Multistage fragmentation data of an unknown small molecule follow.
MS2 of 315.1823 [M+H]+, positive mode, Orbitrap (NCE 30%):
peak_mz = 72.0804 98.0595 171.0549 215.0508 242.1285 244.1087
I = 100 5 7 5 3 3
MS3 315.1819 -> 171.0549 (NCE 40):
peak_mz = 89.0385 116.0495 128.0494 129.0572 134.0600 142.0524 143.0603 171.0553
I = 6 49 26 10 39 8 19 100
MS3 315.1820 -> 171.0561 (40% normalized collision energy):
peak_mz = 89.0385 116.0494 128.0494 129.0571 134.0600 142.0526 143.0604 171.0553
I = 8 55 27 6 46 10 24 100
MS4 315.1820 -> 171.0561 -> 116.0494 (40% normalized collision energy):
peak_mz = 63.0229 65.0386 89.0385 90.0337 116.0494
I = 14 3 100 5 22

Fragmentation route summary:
C17H23N4O2+ -(C7H16N2O)-> C10H7N2O+ -(C2HNO)-> C8H6N+
Question: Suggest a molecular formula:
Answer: C17H22N4O2
Question: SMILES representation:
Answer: CN(C)C(=O)Cn1ccc2cc(NC(=O)N3CCCC3)ccc21
